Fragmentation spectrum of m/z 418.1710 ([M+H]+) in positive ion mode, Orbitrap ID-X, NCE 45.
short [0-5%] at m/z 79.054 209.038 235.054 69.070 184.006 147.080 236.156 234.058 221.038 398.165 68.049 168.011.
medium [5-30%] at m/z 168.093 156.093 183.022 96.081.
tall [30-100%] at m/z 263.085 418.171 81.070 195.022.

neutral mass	417.1635
precursor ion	C20H25FN5O2S+
fragments	263.085 C13H15N2O2S+, 195.022 C8H7N2O2S+, 81.070 C6H9+
formula	C20H24FN5O2S
rdbe	11
groups	aniline nitrogen; sulfonamide; benzene ring; piperidine; pyrimidine; aryl fluoride
smiles	CCc1ncnc(N(C)CC2CCN(C3=NS(=O)(=O)c4ccccc43)CC2)c1F
